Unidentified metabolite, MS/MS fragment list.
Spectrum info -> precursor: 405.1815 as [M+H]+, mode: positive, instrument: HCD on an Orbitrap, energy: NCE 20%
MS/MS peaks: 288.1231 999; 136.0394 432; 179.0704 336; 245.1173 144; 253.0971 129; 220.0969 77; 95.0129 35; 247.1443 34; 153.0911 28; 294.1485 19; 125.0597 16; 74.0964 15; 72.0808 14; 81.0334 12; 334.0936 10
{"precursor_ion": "C24H25N2O4+", "formula": "C24H24N2O4", "rdbe": "14", "groups": "amide; methoxy; benzene ring; indole; furan", "smiles": "CCOc1ccc(C(CNC(=O)c2ccco2)c2c[nH]c3ccccc23)cc1OC"}
